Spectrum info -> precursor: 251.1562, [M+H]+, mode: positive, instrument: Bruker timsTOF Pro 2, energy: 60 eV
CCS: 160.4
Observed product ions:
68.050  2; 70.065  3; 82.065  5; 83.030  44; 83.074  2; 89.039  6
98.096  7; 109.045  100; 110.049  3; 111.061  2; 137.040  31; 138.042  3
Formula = C14H19FN2O
Smiles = Cc1ccc(F)c(C(=O)NC2CCNCC2C)c1
Name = 2-fluoro-5-methyl-N-(3-methylpiperidin-4-yl)benzamide
